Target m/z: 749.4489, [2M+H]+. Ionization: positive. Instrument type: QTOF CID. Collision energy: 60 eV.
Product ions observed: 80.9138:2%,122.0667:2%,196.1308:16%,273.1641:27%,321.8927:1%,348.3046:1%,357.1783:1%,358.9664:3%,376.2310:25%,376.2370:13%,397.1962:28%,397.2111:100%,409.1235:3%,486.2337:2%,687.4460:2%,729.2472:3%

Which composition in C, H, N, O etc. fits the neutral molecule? C21H30N2O4
Tentative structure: CC(Cc1ccc(NC(=O)C2CCCN(C(=O)C(C)(C)C)C2)cc1)C(=O)O
